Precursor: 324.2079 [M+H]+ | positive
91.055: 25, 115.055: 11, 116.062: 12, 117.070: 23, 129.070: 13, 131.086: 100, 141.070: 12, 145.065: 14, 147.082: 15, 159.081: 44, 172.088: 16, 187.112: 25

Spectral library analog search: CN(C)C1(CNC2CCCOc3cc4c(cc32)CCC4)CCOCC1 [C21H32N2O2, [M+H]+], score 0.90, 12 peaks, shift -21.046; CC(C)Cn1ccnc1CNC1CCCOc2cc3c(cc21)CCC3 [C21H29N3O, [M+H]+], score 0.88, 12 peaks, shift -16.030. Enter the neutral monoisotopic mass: 323.1998. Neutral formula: C20H25N3O. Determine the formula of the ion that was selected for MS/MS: C20H26N3O+. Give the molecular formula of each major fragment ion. 187.112 C13H15O+; 159.081 C11H11O+; 131.086 C10H11+; 117.070 C9H9+; 91.055 C7H7+. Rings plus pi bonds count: 10. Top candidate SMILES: C1Cc2cc3c(cc2C1)C(NC1CCc2nccn2C1)CCCO3. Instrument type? Bruker timsTOF Pro 2. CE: 60 eV. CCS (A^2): 180.0.
